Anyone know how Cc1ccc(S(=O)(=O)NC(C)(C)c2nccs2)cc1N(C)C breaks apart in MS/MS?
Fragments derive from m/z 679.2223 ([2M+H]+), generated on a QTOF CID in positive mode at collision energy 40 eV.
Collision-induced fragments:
- big peaks (>30%): 126.0370 [C6H8NS+]
- mid-size peaks (5-30%): 215.0828, 215.0872
Ion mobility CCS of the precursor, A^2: 255.3
